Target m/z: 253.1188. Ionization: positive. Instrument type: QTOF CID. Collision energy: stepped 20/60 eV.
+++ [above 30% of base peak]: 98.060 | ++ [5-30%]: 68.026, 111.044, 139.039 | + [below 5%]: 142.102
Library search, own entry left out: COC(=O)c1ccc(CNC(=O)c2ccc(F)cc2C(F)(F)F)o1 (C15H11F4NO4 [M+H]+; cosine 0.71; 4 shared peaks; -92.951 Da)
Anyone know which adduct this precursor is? [M+H]+
Computed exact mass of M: 252.1110
MolecularFormula: C12H16N2O4
Give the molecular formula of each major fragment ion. 139.039 C7H7O3+, 111.044 C6H7O2+, 98.060 C5H8NO+
Assigned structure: COC(=O)c1ccc(CNC(=O)CC2(N)CC2)o1
